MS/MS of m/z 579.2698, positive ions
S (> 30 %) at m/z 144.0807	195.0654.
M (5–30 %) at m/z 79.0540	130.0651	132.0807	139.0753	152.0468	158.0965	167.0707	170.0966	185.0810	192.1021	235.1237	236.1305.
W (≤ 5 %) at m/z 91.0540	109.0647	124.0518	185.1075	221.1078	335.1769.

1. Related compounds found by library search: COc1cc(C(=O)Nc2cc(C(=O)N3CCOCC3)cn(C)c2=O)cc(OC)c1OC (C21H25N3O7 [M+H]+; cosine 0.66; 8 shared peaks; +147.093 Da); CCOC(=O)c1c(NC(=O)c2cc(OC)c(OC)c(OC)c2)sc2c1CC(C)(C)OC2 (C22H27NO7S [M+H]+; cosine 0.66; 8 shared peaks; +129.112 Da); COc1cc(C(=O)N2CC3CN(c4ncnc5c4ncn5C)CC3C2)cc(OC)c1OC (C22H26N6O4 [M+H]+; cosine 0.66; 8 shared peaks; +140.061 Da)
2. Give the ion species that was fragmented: [M+H]+
3. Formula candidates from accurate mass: C32H38N2O8 (-0.5 ppm), C21H43FN4O11S (-1.4 ppm), C28H37ClF6N4 (+2.5 ppm), C32H42Cl2F2N2O (-2.9 ppm); 230 CHNOPSFCl formulas within 5 ppm
4. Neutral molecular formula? C32H38N2O8
5. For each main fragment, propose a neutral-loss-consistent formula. 195.0654 C10H11O4+, 152.0468 C8H8O3+, 144.0807 C10H10N+
6. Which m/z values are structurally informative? 130.0651 = indolylmethyl (quinolinium)
7. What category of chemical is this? Alkaloids and derivatives > Yohimbine alkaloids
8. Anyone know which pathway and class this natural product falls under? Alkaloids; Tryptophan alkaloids; Yohimbine-like alkaloids
9. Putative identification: Deserpidine
10. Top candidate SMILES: c1(OC)cc(C(=O)OC2CC3CN4CCc5c([nH]c6ccccc56)C4CC3C(C(=O)OC)C2OC)cc(OC)c1OC
11. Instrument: Orbitrap ID-X
12. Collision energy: NCE 60
